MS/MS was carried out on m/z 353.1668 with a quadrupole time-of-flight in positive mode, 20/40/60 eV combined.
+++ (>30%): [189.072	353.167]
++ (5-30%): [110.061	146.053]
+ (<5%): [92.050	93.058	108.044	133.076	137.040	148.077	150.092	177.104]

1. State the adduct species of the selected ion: [M+H]+
2. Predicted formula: C21H21FN2O2
3. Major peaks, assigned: 189.072 C12H10FO+; 146.053 C10H7F+; 133.076 C8H9N2+; 92.050 C6H6N+
4. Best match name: (2R,3S)-N-{[5-(4-fluoro-2-methylphenyl)furan-2-yl]methyl}-2-(pyridin-3-yl)oxolan-3-amine
5. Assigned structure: Cc1cc(F)ccc1-c1ccc(CNC2CCOC2c2cccnc2)o1
